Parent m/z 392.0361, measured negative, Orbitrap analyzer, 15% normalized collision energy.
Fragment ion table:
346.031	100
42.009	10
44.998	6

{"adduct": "[M+HCOO]-", "formula": "C14H14BrN5O", "fragments": "346.031 C14H13BrN5O-", "neutral_losses": "CH2O2 (formic acid from the adduct) to 346.031", "name": "N-{[5-(4-bromo-3-methylphenyl)furan-2-yl]methyl}-1-methyl-1H-tetrazol-5-amine", "smiles": "Cc1cc(-c2ccc(CNc3nnnn3C)o2)ccc1Br"}
